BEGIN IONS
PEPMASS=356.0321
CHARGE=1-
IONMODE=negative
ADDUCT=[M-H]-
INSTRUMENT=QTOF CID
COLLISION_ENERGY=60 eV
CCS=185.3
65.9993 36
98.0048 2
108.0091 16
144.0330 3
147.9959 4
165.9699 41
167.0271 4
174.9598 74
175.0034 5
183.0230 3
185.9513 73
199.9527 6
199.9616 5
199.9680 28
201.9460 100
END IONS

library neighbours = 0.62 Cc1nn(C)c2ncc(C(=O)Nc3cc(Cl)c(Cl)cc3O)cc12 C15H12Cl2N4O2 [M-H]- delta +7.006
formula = C13H13Cl2N5O3
precursor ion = C13H12Cl2N5O3-
fragments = 201.9460 C7H2Cl2NO2-; 185.9513 C7H2Cl2NO-; 165.9699 C7HClNO2-
rdbe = 9
smiles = CN(C)C(=O)Cn1cc(C(=O)Nc2cc(Cl)cc(Cl)c2O)nn1
name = N-(3,5-dichloro-2-hydroxyphenyl)-1-[(dimethylcarbamoyl)methyl]-1H-1,2,3-triazole-4-carboxamide
